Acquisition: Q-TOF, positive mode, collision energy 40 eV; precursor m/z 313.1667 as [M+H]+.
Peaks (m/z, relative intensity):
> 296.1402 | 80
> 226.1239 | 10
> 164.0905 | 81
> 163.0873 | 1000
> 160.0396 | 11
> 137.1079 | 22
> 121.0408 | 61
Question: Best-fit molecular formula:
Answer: C17H20N4O2
Question: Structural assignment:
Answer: Cc1ccc(C(N)=O)cc1NC(=O)c1cnn2c1CC(C)CC2
